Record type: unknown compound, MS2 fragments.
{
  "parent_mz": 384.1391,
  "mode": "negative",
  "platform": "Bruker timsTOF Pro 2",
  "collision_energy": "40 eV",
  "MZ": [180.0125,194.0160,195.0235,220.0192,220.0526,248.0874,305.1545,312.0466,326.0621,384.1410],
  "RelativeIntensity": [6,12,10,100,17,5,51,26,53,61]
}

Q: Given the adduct [M-H]-, what is the neutral mass? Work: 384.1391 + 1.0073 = 385.1464 Da.
Within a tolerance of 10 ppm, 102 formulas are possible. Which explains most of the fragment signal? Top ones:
C20H23N3O3S +0.9 ppm, 100%
C17H24FN3O4S -2.0 ppm, 100%
C15H24ClN7OS +3.2 ppm, 100%
Rather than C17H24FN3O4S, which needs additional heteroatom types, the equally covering C20H23N3O3S is selected (+0.9 ppm, RDBE 11).
Can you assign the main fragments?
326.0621 C16H12N3O3S-, loss of C4H10
312.0466 C15H10N3O3S-, loss of C5H12
305.1545 C19H19N3O-, loss of CH3O2S
220.0192 C9H6N3O2S-, loss of C11H16O
195.0235 C8H7N2O2S-, loss of C12H15NO
194.0160 C8H6N2O2S-, loss of C12H16NO
The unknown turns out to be 6-methanesulfonyl-N-{[4-(2-methylpropoxy)phenyl]methyl}quinazolin-4-amine; its formula is C20H23N3O3S and its SMILES is CC(C)COc1ccc(CNc2ncnc3ccc(S(C)(=O)=O)cc23)cc1.
